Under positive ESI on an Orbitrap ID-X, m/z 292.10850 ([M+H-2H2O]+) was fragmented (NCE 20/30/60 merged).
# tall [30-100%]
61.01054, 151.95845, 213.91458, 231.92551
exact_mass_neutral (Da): 327.1219
Which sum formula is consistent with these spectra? C17H17N3O4
How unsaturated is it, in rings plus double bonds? 11
